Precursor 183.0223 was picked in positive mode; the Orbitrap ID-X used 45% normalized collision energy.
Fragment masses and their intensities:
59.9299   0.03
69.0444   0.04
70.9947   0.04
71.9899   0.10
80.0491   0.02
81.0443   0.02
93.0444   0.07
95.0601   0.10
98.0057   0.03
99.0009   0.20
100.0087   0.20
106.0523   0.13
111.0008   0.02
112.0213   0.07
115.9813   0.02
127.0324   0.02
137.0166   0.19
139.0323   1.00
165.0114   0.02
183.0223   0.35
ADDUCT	[M+H]+
FORMULA	C7H6N2O2S
SMILES	Cc1c(C(=O)O)sc2nccn12
